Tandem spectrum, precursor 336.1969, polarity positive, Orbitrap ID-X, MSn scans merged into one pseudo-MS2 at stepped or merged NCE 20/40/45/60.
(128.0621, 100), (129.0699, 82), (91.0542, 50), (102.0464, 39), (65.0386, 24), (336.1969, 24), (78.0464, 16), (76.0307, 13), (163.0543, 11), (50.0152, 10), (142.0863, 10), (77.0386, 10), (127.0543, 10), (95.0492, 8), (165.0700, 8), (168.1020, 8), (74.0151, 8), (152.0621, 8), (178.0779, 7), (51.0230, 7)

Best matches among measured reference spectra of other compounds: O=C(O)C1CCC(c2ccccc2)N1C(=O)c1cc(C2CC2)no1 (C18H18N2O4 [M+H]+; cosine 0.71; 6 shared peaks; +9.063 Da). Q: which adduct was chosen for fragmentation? [M+H]+. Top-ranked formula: C22H25NO2. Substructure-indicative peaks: 77.0386 = phenyl. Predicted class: Benzenoids > Benzene and substituted derivatives > Diphenylmethanes. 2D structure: O=C(O)C1CCCN(CCC=C(c2ccccc2)c2ccccc2)C1.
